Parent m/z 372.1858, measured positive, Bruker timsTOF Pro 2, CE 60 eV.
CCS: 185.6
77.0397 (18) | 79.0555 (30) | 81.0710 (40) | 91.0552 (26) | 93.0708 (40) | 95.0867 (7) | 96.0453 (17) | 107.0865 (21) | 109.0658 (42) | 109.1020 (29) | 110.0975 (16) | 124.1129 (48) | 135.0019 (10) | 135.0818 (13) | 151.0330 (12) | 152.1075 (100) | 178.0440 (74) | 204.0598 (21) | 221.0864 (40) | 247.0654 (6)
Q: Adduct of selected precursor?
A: [M+H]+
Q: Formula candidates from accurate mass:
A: C19H25N5OS (+1.5 ppm), C14H29NO10 (-1.7 ppm), C13H28Cl2FN7 (+4.8 ppm), C19H22FN5O2 (+7.5 ppm); 56 CHNOPSFCl formulas within 10 ppm
Q: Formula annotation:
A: C19H25N5OS
Q: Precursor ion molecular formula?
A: C19H26N5OS+
Q: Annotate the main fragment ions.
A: 178.0440 C8H8N3S+; 152.1075 C9H14NO+; 124.1129 C8H14N+
Q: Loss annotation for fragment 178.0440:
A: C11H18N2O
Q: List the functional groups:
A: amide; secondary amine; piperidine; piperazine; pyrrolidine; thiophene; pyrimidine
Q: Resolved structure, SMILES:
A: O=C(CC1CC2CCC(C1)N2)N1CCN(c2ncnc3sccc23)CC1
Q: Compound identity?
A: 2-{8-azabicyclo[3.2.1]octan-3-yl}-1-(4-{thieno[2,3-d]pyrimidin-4-yl}piperazin-1-yl)ethan-1-one
